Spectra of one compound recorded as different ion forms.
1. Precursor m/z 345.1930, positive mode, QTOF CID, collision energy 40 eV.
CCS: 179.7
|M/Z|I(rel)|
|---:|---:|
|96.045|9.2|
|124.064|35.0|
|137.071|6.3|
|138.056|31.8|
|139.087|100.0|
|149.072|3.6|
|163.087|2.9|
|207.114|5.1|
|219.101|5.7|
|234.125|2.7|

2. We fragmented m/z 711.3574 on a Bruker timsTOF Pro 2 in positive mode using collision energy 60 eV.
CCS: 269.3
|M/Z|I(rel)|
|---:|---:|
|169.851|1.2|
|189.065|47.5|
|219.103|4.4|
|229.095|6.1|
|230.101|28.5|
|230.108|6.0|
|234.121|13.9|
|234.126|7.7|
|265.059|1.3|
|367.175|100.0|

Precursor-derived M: 344.1857 from 345.1930 as [M+H]+; 344.1841 from 711.3574 as [2M+Na]+.
formula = C18H24N4O3
fragments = from the [2M+Na]+ precursor, 367.175 C18H24N4NaO3+, 229.095 C11H14N2NaO2+, 189.065 C10H9N2O2+
smiles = CCCc1cc(C(=O)N2CCC(Oc3cccnc3N(C)C)C2)no1
name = N,N-dimethyl-3-{[(3S)-1-(5-propyl-1,2-oxazole-3-carbonyl)pyrrolidin-3-yl]oxy}pyridin-2-amine
